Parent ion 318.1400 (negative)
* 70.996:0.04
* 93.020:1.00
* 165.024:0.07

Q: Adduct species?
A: [M-H]-
Q: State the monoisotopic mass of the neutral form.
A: 319.1467
Q: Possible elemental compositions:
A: C15H21N5OS (+1.9 ppm), C13H26N3O2PS (-3.3 ppm), C12H19F2N5O3 (+5.3 ppm); 31 CHNOPSFCl formulas within 10 ppm
Q: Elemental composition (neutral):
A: C15H21N5OS
Q: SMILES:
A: CC1CCCC(C)C1NC(=O)Cc1csc(-c2nnc[nH]2)n1
Q: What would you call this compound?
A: N-(2,6-dimethylcyclohexyl)-2-[2-(4H-1,2,4-triazol-3-yl)-1,3-thiazol-4-yl]acetamide
Q: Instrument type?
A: Bruker timsTOF Pro 2
Q: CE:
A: 60 eV
Q: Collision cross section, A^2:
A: 175.3
